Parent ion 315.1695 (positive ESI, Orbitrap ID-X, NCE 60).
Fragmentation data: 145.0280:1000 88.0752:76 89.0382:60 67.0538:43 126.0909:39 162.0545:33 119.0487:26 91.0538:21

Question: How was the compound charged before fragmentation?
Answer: [M+H]+
Question: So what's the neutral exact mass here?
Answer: 314.1630
Question: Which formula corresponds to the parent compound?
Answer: C18H22N2O3
Question: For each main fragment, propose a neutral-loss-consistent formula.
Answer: 162.0545 C9H8NO2+, 145.0280 C9H5O2+, 126.0909 C7H12NO+, 89.0382 C7H5+, 88.0752 C4H10NO+, 67.0538 C5H7+
Question: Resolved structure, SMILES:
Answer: O=C(NCC1(N2CCOCC2)CCC1)c1cc2ccccc2o1
